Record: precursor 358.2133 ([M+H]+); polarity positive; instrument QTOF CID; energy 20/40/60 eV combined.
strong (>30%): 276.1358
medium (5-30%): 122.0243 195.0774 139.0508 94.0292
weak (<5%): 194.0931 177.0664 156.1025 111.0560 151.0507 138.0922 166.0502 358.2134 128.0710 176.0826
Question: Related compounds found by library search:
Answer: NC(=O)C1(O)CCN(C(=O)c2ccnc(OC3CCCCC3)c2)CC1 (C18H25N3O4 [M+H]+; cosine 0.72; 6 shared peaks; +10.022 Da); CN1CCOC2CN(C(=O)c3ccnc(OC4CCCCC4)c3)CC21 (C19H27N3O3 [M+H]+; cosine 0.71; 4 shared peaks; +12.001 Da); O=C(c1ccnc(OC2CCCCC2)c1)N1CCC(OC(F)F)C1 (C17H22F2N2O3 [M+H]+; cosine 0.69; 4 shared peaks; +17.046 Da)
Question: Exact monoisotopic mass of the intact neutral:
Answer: 357.2052
Question: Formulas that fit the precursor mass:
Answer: C17H28FN3O4 (-1.0 ppm), C20H27N3O3 (+2.2 ppm), C11H32N7O2PS (-4.4 ppm), C20H27F4N (-5.4 ppm); 41 CHNOPSFCl formulas within 10 ppm
Question: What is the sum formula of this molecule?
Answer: C20H27N3O3
Question: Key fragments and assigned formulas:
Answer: 276.1358 C14H18N3O3+; 139.0508 C6H7N2O2+; 122.0243 C6H4NO2+
Question: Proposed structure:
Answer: O=C(NC1CN(C(=O)c2ccnc(OC3CCCCC3)c2)C1)C1CCC1
Question: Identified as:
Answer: N-{1-[2-(cyclohexyloxy)pyridine-4-carbonyl]azetidin-3-yl}cyclobutanecarboxamide
